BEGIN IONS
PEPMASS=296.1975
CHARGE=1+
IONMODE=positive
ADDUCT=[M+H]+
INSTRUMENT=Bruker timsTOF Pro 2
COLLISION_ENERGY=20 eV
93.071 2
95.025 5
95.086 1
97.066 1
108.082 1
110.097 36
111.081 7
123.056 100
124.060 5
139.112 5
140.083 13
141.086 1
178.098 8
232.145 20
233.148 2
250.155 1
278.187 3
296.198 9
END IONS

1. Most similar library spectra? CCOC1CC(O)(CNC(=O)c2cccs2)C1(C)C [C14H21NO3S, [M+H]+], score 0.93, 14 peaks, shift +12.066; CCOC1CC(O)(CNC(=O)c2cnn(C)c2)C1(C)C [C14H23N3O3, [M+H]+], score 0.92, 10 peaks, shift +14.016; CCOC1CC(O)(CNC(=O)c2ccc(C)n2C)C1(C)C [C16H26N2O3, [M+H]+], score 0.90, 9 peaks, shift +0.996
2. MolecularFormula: C15H25N3O3
3. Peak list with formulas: 232.145 C13H18N3O+, 178.098 C9H12N3O+, 140.083 C6H10N3O+, 123.056 C6H7N2O+, 110.097 C7H12N+
4. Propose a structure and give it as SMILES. CCOC1CC(O)(CNC(=O)c2cnn(CC)c2)C1(C)C
5. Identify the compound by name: N-[(3-ethoxy-1-hydroxy-2,2-dimethylcyclobutyl)methyl]-1-ethyl-1H-pyrazole-4-carboxamide
